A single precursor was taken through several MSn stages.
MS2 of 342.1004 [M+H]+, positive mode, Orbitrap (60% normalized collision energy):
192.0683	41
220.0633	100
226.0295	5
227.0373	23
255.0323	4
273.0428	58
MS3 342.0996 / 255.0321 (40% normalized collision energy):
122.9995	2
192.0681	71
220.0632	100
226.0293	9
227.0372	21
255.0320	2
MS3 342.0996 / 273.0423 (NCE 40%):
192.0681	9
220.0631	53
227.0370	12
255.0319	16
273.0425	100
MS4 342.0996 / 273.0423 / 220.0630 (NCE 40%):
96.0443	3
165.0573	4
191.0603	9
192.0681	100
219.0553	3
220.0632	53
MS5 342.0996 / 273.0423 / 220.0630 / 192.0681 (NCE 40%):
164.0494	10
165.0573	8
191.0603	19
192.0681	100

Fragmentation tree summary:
C18H17ClN3O2+, minus C4H9NO gives C14H8ClN2O+
Question: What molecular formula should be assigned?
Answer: C18H16ClN3O2
Question: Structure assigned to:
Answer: 4-[3-(4-CHLOROPHENYL)IMIDAZO[1,2-A]PYRIDINE-2-CARBONYL]MORPHOLINE
Question: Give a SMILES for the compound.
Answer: O=C(c1nc2ccccn2c1-c1ccc(Cl)cc1)N1CCOCC1
